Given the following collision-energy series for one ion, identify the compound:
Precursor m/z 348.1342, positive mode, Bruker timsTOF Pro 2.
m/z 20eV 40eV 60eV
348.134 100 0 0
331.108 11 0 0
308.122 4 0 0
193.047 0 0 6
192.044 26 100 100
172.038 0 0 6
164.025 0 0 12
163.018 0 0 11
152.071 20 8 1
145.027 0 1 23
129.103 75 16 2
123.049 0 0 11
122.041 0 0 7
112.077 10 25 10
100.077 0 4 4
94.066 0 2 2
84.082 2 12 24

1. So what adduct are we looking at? [M+H]+
2. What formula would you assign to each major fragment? 331.108 C15H15F4N2O2+, 152.071 C8H10NO2+, 129.103 C6H13N2O+, 112.077 C6H10NO+, 84.082 C5H10N+
3. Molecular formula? C15H17F4N3O2
4. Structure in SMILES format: NC(=O)C1CCCN(C(=O)CNc2ccc(F)c(C(F)(F)F)c2)C1
5. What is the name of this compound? 1-(2-{[4-fluoro-3-(trifluoromethyl)phenyl]amino}acetyl)piperidine-3-carboxamide
